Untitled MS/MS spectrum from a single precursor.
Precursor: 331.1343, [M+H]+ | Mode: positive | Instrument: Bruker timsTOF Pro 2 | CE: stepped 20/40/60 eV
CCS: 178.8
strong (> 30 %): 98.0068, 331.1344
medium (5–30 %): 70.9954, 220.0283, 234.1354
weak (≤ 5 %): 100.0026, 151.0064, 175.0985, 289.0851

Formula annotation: C15H18N6OS. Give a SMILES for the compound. C(C)(C)(C)c1cc(C(=O)N(C)Cc2cscn2)nc2ncnn12.
